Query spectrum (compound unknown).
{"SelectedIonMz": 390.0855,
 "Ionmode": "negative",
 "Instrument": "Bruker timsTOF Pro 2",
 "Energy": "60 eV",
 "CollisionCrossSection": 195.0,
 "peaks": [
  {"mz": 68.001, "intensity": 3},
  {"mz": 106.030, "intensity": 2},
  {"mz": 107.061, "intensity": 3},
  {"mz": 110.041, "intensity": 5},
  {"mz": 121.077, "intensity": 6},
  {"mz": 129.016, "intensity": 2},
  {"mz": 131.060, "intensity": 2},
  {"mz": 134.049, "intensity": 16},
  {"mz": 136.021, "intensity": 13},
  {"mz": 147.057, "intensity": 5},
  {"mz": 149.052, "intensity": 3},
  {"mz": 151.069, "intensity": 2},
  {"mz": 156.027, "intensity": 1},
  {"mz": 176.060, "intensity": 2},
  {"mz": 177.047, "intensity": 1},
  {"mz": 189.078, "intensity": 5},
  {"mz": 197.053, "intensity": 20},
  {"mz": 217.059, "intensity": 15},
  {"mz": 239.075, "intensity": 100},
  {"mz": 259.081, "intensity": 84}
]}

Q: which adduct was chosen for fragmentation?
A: [M-H]-
Q: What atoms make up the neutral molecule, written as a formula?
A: C14H16F3N5O3S
Q: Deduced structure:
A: CCOC(=O)c1nnc(NC(=O)Cc2c(C)nn(CC(F)(F)F)c2C)s1
